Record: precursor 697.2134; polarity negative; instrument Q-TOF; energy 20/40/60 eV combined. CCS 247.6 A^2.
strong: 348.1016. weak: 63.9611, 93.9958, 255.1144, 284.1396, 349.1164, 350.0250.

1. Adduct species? [2M-H]-
2. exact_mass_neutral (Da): 349.1096
3. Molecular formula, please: C16H19N3O4S
4. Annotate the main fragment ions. 255.1144 C15H15N2O2-; 93.9958 CH4NO2S-
5. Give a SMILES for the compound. CNS(=O)(=O)c1cc(C(=O)N2CCCC2c2ccncc2)c(C)o1
